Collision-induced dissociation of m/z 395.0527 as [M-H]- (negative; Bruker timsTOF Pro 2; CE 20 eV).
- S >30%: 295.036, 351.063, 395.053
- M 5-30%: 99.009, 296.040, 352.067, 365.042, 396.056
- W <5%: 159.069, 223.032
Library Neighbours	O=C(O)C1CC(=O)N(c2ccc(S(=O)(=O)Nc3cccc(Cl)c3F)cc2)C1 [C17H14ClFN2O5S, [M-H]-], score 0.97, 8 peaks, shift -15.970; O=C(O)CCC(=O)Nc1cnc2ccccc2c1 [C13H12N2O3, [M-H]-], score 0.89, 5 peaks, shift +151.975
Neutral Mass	396.0591
Formula	C17H14F2N2O5S
Fragments	365.042 C16H11F2N2O4S-; 351.063 C16H13F2N2O3S-; 99.009 C4H3O3-
Groups	carboxylic acid; lactam; aniline nitrogen; sulfonamide; benzene ring; aryl fluoride
Smiles	O=C(O)C1CC(=O)N(c2ccc(S(=O)(=O)Nc3ccc(F)cc3F)cc2)C1
Name	1-{4-[(2,4-difluorophenyl)sulfamoyl]phenyl}-5-oxopyrrolidine-3-carboxylic acid
